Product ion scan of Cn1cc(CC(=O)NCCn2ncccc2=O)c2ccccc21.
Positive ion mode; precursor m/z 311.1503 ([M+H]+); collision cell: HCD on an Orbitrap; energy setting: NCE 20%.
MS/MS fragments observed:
>30%: 140.0819,144.0808
5-30%: 123.0552,172.0758,215.1182,311.1505
